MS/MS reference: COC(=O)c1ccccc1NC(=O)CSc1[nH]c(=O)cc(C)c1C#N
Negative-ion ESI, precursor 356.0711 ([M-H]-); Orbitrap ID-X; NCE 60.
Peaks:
large (over 30%)	133.0396 [C7H5N2O-]	165.0114 [C7H5N2OS-]
medium (5 to 30%)	92.0497 [C6H6N-]	131.0239 [C7H3N2O-]	152.0163 [C7H6NOS-]	177.0114 [C8H5N2OS-]	250.0602
small (up to 5%)	57.9750 [CNS-]	105.0448 [C6H5N2-]	136.0392 [C7H6NO2-]	149.0343	178.0188	179.0270 [C8H7N2OS-]	184.0495	208.0496	222.0656
